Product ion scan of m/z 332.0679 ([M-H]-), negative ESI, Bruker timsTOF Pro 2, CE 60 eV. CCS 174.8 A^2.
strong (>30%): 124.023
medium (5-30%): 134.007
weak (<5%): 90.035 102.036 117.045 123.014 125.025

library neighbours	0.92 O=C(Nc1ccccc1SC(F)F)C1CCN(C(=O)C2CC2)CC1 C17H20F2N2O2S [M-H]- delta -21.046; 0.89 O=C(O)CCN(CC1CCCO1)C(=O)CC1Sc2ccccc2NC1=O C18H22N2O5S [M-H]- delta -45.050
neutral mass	333.0747
candidate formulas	C16H13F2N3OS (+1.3 ppm), C19H7N7 (-3.4 ppm), C11H22ClFNO3PS (+6.4 ppm), C7H12F4N7O2P (+7.7 ppm), C13H14ClF6N (+9.8 ppm); 82 CHNOPSFCl formulas within 10 ppm
formula	C16H13F2N3OS
precursor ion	C16H12F2N3OS-
fragments	134.007 C7H4NS-, 124.023 C6H6NS-
smiles	N#Cc1cccc(NCC(=O)Nc2ccccc2SC(F)F)c1
